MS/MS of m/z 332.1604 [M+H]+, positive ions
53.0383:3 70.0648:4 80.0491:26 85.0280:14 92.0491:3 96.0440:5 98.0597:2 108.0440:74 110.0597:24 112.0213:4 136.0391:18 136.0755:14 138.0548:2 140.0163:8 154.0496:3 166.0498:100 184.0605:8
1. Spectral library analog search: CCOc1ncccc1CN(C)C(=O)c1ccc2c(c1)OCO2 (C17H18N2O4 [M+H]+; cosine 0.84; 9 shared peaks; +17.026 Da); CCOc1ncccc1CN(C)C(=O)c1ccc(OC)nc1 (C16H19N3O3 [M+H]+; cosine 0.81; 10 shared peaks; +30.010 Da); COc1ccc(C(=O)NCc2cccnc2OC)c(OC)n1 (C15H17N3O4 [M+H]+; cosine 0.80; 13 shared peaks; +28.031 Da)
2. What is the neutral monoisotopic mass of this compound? 331.1532
3. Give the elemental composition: C17H21N3O4
4. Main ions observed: 166.0498 C8H8NO3+, 136.0755 C8H10NO+, 136.0391 C7H6NO2+, 110.0597 C6H8NO+, 108.0440 C6H6NO+, 96.0440 C5H6NO+, 92.0491 C6H6N+, 80.0491 C5H6N+
5. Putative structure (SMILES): CCOc1ncccc1CN(C)C(=O)c1ccc(OC)nc1OC
6. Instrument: Orbitrap ID-X
7. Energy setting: NCE 60%
